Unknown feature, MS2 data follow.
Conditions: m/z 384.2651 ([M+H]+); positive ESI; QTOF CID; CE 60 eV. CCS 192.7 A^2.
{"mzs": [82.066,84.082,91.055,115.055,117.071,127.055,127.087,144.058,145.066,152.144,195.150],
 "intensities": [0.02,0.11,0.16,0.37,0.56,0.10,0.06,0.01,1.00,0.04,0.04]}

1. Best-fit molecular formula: C23H33N3O2
2. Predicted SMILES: CCN(C(=O)NC1CCN(C2CCCC2)CC1)C(C)c1cc2ccccc2o1
3. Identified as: 3-[1-(1-benzofuran-2-yl)ethyl]-1-(1-cyclopentylpiperidin-4-yl)-3-ethylurea
